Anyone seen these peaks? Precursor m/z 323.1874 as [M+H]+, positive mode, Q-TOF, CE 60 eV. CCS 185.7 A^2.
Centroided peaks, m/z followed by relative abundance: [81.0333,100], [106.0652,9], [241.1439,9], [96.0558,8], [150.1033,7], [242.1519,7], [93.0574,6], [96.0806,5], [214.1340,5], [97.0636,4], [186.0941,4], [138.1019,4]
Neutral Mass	322.1794
Fragments	241.1439 C14H17N4+, 150.1033 C8H12N3+, 106.0652 C7H8N+, 96.0558 C4H6N3+, 81.0333 C5H5O+
Formula	C19H22N4O
Rdbe	11
Smiles	c1coc(CNc2ccc(Cc3nnc4n3CCCCC4)cc2)c1
Name	N-[(furan-2-yl)methyl]-4-({5H,6H,7H,8H,9H-[1,2,4]triazolo[4,3-a]azepin-3-yl}methyl)aniline
